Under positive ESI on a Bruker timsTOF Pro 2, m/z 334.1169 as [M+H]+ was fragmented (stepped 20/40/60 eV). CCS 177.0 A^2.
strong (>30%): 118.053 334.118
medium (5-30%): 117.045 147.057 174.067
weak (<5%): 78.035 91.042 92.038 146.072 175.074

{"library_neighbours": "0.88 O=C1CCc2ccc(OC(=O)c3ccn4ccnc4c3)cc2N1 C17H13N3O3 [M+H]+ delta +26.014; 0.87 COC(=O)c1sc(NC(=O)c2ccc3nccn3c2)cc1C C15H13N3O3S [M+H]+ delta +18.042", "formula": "C17H14F3N3O", "precursor_ion": "C17H15F3N3O+", "fragments": "174.067 C9H8N3O+; 147.057 C8H7N2O+; 117.045 C7H5N2+", "smiles": "CN(C(=O)c1ccc2nccn2c1)C(c1ccccc1)C(F)(F)F"}
